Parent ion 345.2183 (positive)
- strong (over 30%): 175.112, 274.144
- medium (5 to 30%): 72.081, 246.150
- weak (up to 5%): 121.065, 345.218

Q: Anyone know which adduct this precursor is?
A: [M+H]+
Q: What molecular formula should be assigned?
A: C20H28N2O3
Q: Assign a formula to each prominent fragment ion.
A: 274.144 C16H20NO3+; 246.150 C15H20NO2+; 175.112 C12H15O+; 72.081 C4H10N+
Q: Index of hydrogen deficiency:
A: 8
Q: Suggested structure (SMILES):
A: COc1ccc(C2(C(=O)NC(C)C(=O)N3CCCC3)CCCC2)cc1
Q: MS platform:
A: Bruker timsTOF Pro 2
Q: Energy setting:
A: 20 eV
Q: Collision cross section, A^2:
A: 188.1
